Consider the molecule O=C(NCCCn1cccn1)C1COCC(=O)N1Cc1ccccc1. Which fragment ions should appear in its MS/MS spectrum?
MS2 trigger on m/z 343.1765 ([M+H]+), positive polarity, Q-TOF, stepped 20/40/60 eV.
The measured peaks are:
91.0548 100
185.0927 20
190.0870 3
275.1397 31
343.1773 52
